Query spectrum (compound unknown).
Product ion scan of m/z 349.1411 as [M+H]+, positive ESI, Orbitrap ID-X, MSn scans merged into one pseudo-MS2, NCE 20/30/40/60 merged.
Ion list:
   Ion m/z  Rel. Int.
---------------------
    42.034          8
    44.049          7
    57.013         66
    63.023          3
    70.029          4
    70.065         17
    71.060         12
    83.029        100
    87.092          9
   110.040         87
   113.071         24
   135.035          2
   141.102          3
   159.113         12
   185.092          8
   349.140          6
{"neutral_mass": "348.1346", "precursor_ion": "C15H18FN6O3+", "fragments": "185.092 C8H13N2O3+; 159.113 C7H15N2O2+; 113.071 C5H9N2O+; 87.092 C4H11N2+; 70.065 C4H8N+", "formula": "C15H17FN6O3", "rdbe": "10", "groups": "amide; carbamate; benzene ring; piperazine; aryl fluoride", "smiles": "CCOC(=O)N1CCN(C(=O)c2nnn(-c3ccc(F)cc3)n2)CC1"}
